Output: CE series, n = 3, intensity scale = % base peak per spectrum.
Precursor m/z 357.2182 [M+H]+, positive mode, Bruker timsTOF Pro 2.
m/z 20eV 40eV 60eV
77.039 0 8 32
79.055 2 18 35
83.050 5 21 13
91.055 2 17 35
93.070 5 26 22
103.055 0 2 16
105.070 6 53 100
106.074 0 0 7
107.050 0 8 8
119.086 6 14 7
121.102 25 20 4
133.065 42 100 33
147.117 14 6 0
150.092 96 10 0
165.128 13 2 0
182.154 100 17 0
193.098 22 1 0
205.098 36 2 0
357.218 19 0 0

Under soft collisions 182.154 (C11H20NO+) leads; under hard collisions 105.070 (C8H9+) leads.
Question: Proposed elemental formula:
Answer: C21H28N2O3
Question: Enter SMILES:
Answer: O=C(NC1COc2ccccc2C1)N1CC2(CCC2)C1C1CCOCC1
